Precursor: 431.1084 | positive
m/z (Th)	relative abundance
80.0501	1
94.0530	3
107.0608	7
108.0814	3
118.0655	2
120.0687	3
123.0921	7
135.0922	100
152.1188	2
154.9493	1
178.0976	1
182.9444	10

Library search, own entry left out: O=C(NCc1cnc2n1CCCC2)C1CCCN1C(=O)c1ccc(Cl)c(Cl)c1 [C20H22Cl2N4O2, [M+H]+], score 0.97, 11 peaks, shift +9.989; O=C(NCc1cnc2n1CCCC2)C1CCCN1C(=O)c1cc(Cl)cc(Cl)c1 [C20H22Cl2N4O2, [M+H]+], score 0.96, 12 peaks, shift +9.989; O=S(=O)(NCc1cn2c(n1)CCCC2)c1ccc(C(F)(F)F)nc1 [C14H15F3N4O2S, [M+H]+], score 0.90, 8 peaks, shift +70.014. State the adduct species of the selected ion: [M+H]+. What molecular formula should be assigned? C20H23BrN4O2. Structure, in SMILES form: O=C(NCc1cnc2n1CCCC2)C1CCCN1C(=O)c1ccc(Br)cc1. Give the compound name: 1-(4-bromobenzoyl)-N-({5H,6H,7H,8H-imidazo[1,2-a]pyridin-3-yl}methyl)pyrrolidine-2-carboxamide. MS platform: Bruker timsTOF Pro 2. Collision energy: 60 eV. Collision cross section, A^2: 192.5.
